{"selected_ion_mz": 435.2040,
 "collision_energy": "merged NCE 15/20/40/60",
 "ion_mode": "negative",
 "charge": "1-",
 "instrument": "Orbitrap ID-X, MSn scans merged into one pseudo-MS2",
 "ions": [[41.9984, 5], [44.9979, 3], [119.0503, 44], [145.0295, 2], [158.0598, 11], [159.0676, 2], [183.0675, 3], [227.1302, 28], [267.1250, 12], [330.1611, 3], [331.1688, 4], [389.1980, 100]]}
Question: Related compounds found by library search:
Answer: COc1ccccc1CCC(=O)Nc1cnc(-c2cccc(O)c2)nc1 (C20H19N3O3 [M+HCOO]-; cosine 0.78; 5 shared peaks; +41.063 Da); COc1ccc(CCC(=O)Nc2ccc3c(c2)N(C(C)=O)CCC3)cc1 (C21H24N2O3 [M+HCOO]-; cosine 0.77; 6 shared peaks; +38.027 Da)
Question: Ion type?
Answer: [M+HCOO]-
Question: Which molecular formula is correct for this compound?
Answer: C23H26N4O2
Question: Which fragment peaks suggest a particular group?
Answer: 41.9984 = cyanate
Question: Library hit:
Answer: 3-(4-METHOXYPHENYL)-N-[4-(PIPERIDIN-1-YL)QUINAZOLIN-6-YL]PROPANAMIDE
Question: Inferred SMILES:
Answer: COc1ccc(CCC(=O)Nc2ccc3ncnc(N4CCCCC4)c3c2)cc1
